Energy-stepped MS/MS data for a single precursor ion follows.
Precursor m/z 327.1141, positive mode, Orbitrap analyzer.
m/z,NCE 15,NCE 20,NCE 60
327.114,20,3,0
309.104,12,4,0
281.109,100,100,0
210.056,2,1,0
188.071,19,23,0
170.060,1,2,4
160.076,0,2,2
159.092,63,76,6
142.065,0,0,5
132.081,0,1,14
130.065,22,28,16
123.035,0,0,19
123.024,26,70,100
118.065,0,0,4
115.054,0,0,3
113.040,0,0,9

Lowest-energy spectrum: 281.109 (C17H14FN2O+) on top. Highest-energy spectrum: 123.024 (C7H4FO+) on top.
Q: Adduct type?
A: [M+H]+
Q: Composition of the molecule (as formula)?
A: C18H15FN2O3
Q: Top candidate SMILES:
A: c1(F)ccc(C(=O)NC(Cc2c[nH]c3ccccc23)C(=O)O)cc1
